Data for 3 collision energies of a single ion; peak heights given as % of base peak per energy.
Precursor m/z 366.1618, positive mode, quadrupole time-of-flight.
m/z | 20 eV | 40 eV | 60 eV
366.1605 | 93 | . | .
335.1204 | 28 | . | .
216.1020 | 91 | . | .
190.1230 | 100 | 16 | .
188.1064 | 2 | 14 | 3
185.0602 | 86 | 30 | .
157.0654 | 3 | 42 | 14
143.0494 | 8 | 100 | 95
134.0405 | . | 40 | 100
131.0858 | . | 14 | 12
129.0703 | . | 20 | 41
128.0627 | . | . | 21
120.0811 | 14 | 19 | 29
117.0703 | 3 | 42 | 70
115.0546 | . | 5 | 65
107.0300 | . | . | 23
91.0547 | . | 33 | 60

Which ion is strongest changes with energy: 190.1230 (C12H16NO+) at the low end, 134.0405 (C8H5FN+) at the high end.
Question: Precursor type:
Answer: [M+H]+
Question: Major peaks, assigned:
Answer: 335.1204 C20H16FN2O2+; 216.1020 C13H14NO2+; 190.1230 C12H16NO+; 188.1064 C12H14NO+; 185.0602 C12H9O2+; 143.0494 C10H7O+; 134.0405 C8H5FN+; 131.0858 C10H11+
Question: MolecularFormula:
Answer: C21H20FN3O2
Question: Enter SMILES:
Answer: CN1C(=O)CCC(C(=O)NCc2cc(C#N)ccc2F)C1c1ccccc1
